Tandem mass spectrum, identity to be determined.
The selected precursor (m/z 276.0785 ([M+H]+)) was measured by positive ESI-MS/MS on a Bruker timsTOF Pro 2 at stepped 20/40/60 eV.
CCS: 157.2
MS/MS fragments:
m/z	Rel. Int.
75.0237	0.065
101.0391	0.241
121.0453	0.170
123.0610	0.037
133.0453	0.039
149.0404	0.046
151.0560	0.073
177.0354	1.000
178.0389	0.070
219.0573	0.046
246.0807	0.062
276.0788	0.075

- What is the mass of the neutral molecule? 275.0706
- Precursor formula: C13H11FN3O3+
- Product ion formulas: 177.0354 C10H6FO2+, 151.0560 C9H8FO+, 149.0404 C9H6FO+, 121.0453 C8H6F+, 101.0391 C8H5+
- State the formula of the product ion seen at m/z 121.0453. C8H6F+
- Mass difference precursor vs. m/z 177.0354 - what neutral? C3H5N3O
- Which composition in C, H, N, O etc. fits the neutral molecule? C13H10FN3O3
- Ring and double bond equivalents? 10
- What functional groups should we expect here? amide, benzene ring, furan, aryl fluoride
- Propose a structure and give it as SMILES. Cc1nonc1NC(=O)c1oc2ccc(F)cc2c1C
